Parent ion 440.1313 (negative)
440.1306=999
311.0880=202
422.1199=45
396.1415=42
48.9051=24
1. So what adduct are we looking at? [M-H]-
2. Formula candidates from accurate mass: C11H29ClN5O9P (-1.3 ppm), C19H19N7O6 (-2.5 ppm), C19H24FN3O6S (+3.6 ppm), C16H29Cl2N5O3S (+4.0 ppm); 109 CHNOPSFCl formulas within 5 ppm
3. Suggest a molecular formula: C19H19N7O6
4. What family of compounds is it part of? Organic acids and derivatives > Carboxylic acids and derivatives > Amino acids, peptides, and analogues
5. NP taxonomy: Alkaloids > Pseudoalkaloids > pteridine alkaloids
6. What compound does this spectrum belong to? 2-((4-((2-Amino-4-Oxo-1H-Pteridin-6-Yl)Methylamino)Benzoyl)Amino)Pentanedioic Acid
7. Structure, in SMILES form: Nc1nc(=O)c2nc(CNc3ccc(C(=O)NC(CCC(=O)O)C(=O)O)cc3)cnc2[nH]1
8. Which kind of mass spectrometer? Orbitrap ID-X
9. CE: NCE 20%
